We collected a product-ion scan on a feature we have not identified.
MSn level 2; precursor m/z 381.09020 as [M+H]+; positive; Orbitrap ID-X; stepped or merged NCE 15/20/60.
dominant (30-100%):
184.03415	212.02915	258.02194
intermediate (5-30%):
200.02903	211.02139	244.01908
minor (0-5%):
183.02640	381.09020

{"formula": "C20H16N2O4S", "rdbe": "14", "smiles": "COc1ccccc1NC(=O)c1ccccc1Sc1ccc([N+](=O)[O-])cc1", "name": "RN-18"}
